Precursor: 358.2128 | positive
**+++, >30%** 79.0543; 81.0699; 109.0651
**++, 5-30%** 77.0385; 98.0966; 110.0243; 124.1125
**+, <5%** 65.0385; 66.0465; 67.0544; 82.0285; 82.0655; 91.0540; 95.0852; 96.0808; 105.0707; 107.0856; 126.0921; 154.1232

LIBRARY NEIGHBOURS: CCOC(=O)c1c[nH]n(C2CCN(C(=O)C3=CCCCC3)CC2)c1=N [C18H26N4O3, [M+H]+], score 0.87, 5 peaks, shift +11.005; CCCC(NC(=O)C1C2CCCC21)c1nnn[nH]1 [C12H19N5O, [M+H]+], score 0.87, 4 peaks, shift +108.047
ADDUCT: [M+H]+
NEUTRAL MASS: 357.2052
FORMULA: C20H27N3O3
FRAGMENTS: 124.1125 C8H14N+; 110.0243 C5H4NO2+; 109.0651 C7H9O+; 98.0966 C6H12N+; 82.0285 C4H4NO+; 81.0699 C6H9+; 79.0543 C6H7+; 77.0385 C6H5+
SMILES: C1CC2(C1)CC(NC(=O)C1C3CCCC31)CN(C(=O)Cc1ccon1)C2
INSTRUMENT: Bruker timsTOF Pro 2
COLLISION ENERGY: 60 eV
CCS: 188.5
